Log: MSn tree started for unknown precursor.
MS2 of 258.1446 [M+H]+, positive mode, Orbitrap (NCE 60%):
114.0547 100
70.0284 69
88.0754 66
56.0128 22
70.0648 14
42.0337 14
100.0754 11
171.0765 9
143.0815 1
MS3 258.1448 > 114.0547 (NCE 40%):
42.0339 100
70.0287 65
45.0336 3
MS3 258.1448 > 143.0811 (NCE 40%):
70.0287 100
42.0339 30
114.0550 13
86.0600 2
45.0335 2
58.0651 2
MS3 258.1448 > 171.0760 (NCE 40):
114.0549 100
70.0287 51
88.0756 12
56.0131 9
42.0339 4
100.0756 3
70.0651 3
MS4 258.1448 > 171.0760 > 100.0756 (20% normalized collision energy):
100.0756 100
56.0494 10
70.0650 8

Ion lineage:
C11H20N3O4+ -(C6H12N2O2)-> C5H8NO2+
C11H20N3O4+ -(C5H9NO2)-> C6H11N2O2+
C11H20N3O4+ -(C4H9NO)-> C7H11N2O3+ -(C2HNO2)-> C5H10NO+
{"formula": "C11H19N3O4", "smiles": "O=C(CNC(=O)N1CCOCC1)N1CCOCC1"}
